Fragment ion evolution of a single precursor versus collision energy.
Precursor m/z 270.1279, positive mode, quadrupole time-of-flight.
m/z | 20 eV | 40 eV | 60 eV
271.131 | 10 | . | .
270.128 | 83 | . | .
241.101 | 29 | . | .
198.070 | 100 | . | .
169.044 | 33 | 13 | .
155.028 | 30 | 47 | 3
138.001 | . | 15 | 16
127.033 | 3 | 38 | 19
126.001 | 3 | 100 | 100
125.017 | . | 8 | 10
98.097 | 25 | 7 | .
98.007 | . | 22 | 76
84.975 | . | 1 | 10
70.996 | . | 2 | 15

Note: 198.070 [C8H12N3OS+] is the top peak at low CE, replaced by 126.001 [C5H4NOS+] once the energy is high.
Determine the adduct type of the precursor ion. [M+H]+
Top-ranked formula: C12H19N3O2S
Output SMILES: CC1(C)CN(C(=O)c2csc(CCN)n2)CCO1
